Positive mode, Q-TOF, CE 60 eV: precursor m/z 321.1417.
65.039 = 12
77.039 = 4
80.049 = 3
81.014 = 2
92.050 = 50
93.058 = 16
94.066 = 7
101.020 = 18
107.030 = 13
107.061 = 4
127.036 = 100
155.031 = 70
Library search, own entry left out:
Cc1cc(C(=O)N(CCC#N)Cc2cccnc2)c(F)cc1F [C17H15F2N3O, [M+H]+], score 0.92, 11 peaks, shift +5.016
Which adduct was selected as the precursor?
[M+H]+
Top-ranked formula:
C17H18F2N2O2
Which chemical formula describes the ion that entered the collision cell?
C17H19F2N2O2+
Top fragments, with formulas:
155.031 C8H5F2O+; 127.036 C7H5F2+; 93.058 C6H7N+; 92.050 C6H6N+; 77.039 C6H5+
Any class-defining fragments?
77.039 = phenyl
IHD?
9
2D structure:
COCCN(Cc1cccnc1)C(=O)c1cc(F)c(C)cc1F
